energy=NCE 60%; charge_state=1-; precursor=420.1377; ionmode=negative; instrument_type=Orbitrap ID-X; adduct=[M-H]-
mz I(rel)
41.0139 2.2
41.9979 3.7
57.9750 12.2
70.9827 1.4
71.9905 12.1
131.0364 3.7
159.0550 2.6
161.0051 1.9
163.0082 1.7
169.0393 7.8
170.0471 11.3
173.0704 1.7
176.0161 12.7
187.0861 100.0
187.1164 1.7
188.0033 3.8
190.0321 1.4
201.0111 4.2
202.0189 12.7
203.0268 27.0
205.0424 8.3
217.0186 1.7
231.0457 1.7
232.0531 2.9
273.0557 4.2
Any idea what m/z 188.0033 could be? C9H4N2OS-. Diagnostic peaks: 41.9979 = cyanate. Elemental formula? C23H23N3O3S. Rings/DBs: 14. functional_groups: amide, lactam, benzene ring, thiazole. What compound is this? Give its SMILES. CCN1C(=O)COc2ccc(-c3csc(NC(=O)CCc4ccc(C)cc4)n3)cc21.
